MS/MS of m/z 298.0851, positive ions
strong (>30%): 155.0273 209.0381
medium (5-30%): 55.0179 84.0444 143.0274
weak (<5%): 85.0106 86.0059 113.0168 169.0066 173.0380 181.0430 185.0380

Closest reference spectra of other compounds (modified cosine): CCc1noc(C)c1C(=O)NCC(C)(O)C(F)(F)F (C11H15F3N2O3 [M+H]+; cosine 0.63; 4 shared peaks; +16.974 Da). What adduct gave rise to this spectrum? [M+H]+. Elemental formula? C12H15N3O4S. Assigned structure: CC(=O)N1CC(C(=O)Nc2ncc(C3(O)COC3)s2)C1. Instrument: Orbitrap ID-X. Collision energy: NCE 60.
